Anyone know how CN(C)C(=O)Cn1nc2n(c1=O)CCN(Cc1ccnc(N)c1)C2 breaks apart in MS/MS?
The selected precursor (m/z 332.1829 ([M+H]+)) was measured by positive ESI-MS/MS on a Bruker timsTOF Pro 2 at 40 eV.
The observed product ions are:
Product m/z = 72.0453 80.0503 95.0606 107.0611 120.0688 120.0814 121.0764 133.0760 144.0773 148.0867 153.0778 160.0875 165.0773 189.1135 205.1099 259.1311
RelativeIntensity = 2 5 3 56 6 4 19 3 4 4 29 12 3 4 8 100
annotation = [C3H6NO+] [C5H6N+] [C5H7N2+] [C6H7N2+] [C7H8N2+] - [C7H9N2+] [C8H9N2+] - [C8H10N3+] [C6H9N4O+] [C9H10N3+] [C7H9N4O+] - - [C12H15N6O+]
